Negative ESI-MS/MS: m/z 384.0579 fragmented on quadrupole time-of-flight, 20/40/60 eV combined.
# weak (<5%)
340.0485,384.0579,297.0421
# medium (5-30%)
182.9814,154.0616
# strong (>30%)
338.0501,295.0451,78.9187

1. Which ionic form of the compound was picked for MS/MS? [M+HCOO]-
2. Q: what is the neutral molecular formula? C14H18BrN3O2
3. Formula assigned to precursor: C15H19BrN3O4-
4. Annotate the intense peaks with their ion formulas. 338.0501 C14H17BrN3O2-; 295.0451 C13H16BrN2O-; 182.9814 C8H8Br-; 154.0616 C6H8N3O2-; 78.9187 Br-
5. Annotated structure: Cc1cc(Br)ccc1CC(=O)NC1CCN(C(N)=O)C1
